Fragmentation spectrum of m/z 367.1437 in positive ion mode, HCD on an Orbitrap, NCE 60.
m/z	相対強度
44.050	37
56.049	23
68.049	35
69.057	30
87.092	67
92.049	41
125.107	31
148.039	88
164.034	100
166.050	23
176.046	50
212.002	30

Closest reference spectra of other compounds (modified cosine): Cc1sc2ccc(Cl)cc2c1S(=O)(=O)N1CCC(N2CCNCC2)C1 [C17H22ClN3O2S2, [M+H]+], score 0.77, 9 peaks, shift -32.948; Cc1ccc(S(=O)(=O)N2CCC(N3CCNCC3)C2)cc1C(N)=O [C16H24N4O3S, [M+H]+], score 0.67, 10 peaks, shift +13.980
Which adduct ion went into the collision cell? [M+H]+
Computed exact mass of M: 366.1362
Which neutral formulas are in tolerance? C16H22N4O4S (+0.7 ppm), C15H24ClFN2O5 (+1.8 ppm), C11H22F4N4O3S (+4.2 ppm); 48 CHNOPSFCl formulas within 5 ppm
Formula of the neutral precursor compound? C16H22N4O4S
Q: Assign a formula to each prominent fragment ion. 148.039 C8H6NO2+, 92.049 C6H6N+, 87.092 C4H11N2+
Which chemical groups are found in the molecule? secondary amine, tertiary amine, sulfonamide, benzene ring, piperazine, pyrrolidine
Suggested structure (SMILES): Cn1c(=O)oc2cc(S(=O)(=O)N3CCC(N4CCNCC4)C3)ccc21
